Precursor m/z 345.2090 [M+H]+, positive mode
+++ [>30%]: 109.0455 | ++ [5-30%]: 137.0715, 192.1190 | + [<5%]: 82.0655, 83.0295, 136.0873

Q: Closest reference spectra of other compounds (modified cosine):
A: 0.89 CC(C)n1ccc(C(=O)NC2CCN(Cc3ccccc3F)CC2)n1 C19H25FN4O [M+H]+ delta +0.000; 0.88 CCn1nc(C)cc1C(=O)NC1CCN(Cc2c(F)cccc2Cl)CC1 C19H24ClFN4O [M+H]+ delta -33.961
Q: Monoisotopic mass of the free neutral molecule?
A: 344.2012
Q: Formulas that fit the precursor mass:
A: C19H25FN4O (+1.4 ppm), C11H29FN6O3S (+3.3 ppm), C9H26F2N10S (-3.9 ppm), C18H30ClFN2O (-3.9 ppm), C12H22F2N10 (+5.9 ppm); 33 CHNOPSFCl formulas within 10 ppm
Q: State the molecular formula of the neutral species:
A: C19H25FN4O
Q: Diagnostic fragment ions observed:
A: 109.0455 = fluorobenzyl
Q: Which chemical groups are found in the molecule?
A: amide, tertiary amine, benzene ring, piperidine, pyrazole, aryl fluoride
Q: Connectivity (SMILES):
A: CC(C)c1cc(C(=O)NC2CCN(Cc3ccc(F)cc3)CC2)n[nH]1
Q: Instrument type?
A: Bruker timsTOF Pro 2
Q: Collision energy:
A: 40 eV
Q: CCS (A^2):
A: 187.6
